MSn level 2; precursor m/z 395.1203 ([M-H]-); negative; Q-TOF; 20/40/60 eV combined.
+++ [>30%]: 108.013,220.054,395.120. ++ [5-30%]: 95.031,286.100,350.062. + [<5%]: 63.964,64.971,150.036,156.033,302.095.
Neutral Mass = 396.1268
Precursor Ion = C17H20FN4O4S-
Fragments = 350.062 C15H13FN3O4S-, 286.100 C15H13FN3O2-, 220.054 C10H7FN3O2-, 108.013 C2H6NO2S-, 95.031 C6H4F-
Neutral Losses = C2H7N (dimethylamine or ethylamine) to 350.062
Formula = C17H21FN4O4S
Rdbe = 9
Groups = amide, phenol, sulfonamide, benzene ring, piperidine, pyrazole, aryl fluoride
Smiles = C1CCN(C(=O)c2nn(-c3ccccc3F)cc2O)CC1S(=O)(=O)N(C)C
Name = 1-[1-(2-fluorophenyl)-4-hydroxy-1H-pyrazole-3-carbonyl]-N,N-dimethylpiperidine-3-sulfonamide
